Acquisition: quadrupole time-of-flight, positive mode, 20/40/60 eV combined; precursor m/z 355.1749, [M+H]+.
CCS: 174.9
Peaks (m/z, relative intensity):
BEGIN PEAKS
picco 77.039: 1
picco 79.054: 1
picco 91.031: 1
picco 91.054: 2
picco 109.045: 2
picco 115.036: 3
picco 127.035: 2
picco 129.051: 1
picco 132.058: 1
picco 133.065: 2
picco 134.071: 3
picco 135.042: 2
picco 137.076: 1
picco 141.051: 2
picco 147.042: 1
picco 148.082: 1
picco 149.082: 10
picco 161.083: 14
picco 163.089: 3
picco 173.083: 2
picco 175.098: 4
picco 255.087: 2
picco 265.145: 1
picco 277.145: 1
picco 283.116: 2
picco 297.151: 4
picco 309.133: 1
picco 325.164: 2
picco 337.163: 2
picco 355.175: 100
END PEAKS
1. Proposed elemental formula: C17H21F3N4O
2. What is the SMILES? N1(c2nnc(C)c(C)c2C#N)CCC(C(F)(F)F)C2(CCOCC2)C1
